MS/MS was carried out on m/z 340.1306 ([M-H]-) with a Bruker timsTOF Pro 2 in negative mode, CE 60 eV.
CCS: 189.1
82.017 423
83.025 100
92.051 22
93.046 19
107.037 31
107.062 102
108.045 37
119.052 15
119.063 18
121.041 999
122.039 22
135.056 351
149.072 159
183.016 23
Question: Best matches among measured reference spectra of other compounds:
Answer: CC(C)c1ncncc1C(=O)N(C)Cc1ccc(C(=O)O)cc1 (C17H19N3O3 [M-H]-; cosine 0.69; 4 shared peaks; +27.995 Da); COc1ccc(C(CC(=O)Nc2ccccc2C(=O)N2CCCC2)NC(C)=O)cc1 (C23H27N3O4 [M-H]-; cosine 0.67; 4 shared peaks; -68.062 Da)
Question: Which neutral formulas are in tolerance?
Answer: C18H19N3O4 (+0.9 ppm), C12H25Cl2N5O2 (-1.9 ppm), C12H28N3O2PS2 (+5.3 ppm), C12H21F2N3O6 (-5.8 ppm); 57 CHNOPSFCl formulas within 10 ppm
Question: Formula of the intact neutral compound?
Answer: C18H19N3O4
Question: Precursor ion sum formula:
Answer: C18H18N3O4-
Question: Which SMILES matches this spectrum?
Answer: O=C(Cn1cnc(C2CCC2)cc1=O)NCc1ccc2c(c1)OCO2
